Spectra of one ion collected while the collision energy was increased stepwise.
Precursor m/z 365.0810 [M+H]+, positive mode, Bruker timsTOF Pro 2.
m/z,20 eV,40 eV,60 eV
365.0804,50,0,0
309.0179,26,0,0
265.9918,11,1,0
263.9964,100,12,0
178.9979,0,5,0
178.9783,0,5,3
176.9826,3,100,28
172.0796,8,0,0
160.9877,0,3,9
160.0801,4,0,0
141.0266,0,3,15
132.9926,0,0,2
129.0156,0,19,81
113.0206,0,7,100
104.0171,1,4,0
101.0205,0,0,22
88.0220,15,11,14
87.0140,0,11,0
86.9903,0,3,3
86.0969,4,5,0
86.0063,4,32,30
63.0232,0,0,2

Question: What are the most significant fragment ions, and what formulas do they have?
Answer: 309.0179 C10H11F2N2O3S2+; 263.9964 C9H8F2NO2S2+; 88.0220 C3H6NS+; 87.0140 C3H5NS+; 86.0063 C3H4NS+
Question: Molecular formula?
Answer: C14H18F2N2O3S2
Question: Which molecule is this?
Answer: N-(butan-2-yl)-3-(2,4-difluorobenzenesulfonyl)-1,3-thiazolidine-4-carboxamide
Question: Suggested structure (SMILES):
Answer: CCC(C)NC(=O)C1CSCN1S(=O)(=O)c1ccc(F)cc1F
